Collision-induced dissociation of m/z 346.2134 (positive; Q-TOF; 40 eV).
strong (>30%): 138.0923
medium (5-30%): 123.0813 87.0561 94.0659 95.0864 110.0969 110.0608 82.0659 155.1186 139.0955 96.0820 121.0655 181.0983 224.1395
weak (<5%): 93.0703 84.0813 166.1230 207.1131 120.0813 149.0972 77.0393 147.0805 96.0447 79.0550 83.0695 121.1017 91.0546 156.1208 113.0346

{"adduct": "[M+H]+", "candidate_formulas": "C19H27N3O3 (+2.6 ppm), C18H32ClNO3 (-2.7 ppm), C12H24FN9O2 (+7.0 ppm), C16H31N3O3S (-7.2 ppm); 27 CHNOPSFCl formulas within 10 ppm", "formula": "C19H27N3O3", "name": "1-[2-(3,5-dimethylphenoxy)ethyl]-3-{6-oxo-5-azaspiro[3.5]nonan-9-yl}urea", "smiles": "Cc1cc(C)cc(OCCNC(=O)NC2CCC(=O)NC23CCC3)c1"}
